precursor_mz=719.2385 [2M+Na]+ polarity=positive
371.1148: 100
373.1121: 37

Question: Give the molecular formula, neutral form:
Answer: C18H21ClN2O3
Question: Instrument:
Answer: Bruker timsTOF Pro 2
Question: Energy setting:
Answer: 20 eV
Question: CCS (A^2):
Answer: 271.4
